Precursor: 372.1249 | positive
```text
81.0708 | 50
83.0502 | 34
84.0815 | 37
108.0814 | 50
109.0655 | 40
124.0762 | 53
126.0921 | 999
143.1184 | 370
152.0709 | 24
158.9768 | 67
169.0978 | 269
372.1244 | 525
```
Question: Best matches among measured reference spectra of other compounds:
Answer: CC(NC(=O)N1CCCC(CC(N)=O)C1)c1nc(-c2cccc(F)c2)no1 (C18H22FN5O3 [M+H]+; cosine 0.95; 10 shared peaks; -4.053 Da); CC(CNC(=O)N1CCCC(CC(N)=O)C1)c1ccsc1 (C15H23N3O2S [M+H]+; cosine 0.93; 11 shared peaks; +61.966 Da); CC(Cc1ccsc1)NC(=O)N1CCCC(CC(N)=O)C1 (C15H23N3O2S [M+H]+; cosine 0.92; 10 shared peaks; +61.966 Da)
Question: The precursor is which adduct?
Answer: [M+H]+
Question: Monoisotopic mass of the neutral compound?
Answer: 371.1167
Question: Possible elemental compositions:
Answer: C11H21N3O11 (0.0 ppm), C17H23Cl2N3O2 (+2.4 ppm), C11H23FN5O4PS (-4.4 ppm); 105 CHNOPSFCl formulas within 10 ppm
Question: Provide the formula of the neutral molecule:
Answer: C17H23Cl2N3O2
Question: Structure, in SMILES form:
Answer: CC(CNC(=O)N1CCCC(CC(N)=O)C1)c1c(Cl)cccc1Cl
Question: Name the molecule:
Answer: 3-(carbamoylmethyl)-N-[2-(2,6-dichlorophenyl)propyl]piperidine-1-carboxamide
Question: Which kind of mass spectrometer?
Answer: Bruker timsTOF Pro 2
Question: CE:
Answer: stepped 20/40/60 eV
Question: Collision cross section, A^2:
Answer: 175.8
